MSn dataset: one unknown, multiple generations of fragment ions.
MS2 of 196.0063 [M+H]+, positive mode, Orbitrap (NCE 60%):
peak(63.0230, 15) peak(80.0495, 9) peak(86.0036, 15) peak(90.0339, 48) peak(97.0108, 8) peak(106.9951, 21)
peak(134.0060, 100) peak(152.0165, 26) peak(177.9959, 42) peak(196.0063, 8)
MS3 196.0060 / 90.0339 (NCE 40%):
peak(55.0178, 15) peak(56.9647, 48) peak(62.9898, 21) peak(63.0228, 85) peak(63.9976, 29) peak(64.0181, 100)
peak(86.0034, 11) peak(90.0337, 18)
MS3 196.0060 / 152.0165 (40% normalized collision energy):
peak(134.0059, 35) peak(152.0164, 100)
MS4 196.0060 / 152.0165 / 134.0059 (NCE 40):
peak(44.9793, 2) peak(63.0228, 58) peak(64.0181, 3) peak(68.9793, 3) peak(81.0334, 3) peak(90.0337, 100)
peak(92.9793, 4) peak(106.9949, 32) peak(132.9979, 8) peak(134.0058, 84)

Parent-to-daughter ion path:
C8H6NO3S+, minus CO2 gives C7H6NOS+, minus H2O gives C7H4NS+
FORMULA	C8H5NO3S
SMILES	O=C(O)c1cc2cc[nH]c(=O)c2s1
